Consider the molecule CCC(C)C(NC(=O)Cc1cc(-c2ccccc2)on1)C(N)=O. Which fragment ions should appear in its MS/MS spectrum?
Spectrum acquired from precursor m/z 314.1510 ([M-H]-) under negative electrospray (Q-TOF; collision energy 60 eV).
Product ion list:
Big peaks (over 30%): 102.0357 144.0463 [C9H6NO-]. Mid-size peaks (5 to 30%): 65.9985 [C3NO-] 77.0404 [C6H5-] 98.0114 [C3H2N2O2-] 110.0130 119.0498 199.0503. Small peaks (up to 5%): 95.0263 [C4H3N2O-] 103.0559 117.0342 157.0524 [C10H7NO-].
CCS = 179.9
